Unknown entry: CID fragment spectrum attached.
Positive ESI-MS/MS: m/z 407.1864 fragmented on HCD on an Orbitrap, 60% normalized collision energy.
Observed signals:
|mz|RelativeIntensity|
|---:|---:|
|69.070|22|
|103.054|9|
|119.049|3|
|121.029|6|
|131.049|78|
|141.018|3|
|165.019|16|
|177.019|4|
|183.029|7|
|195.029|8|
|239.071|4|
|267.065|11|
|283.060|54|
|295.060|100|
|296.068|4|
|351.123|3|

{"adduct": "[M+H]+", "formula": "C25H26O5", "class": "Isoflavonoids / Isoflav-2-enes", "smiles": "O=c1c(-c2ccc(O)c(CC=C(C)C)c2)coc2c(CC=C(C)C)c(O)cc(O)c12", "name": "isolupalbigenin", "reported_from": "Lupinus luteus, Ulex parviflorus, Ulex airensis, Erythrina vogelii, among others"}
